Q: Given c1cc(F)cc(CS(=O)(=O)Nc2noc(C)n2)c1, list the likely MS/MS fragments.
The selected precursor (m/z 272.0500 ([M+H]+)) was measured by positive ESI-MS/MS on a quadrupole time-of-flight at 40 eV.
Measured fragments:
30-100%:
109.0456 [C7H6F+]
5-30%:
137.0525 124.0567 83.0301
0-5%:
95.0294 [C6H4F+]
